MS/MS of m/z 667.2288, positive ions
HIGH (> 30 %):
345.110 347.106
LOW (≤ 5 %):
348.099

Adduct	[2M+Na]+
Formula	C15H19ClN4O2
Instrument	Bruker timsTOF Pro 2
Collision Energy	20 eV
Ccs	258.7
